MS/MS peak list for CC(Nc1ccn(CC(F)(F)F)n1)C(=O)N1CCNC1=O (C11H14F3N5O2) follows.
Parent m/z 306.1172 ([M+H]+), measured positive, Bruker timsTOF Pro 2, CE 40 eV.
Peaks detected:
87.0553=12,
99.0554=5,
109.0638=3,
122.0719=2,
141.0663=7,
172.0687=7,
192.0750=100
CCS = 159.2
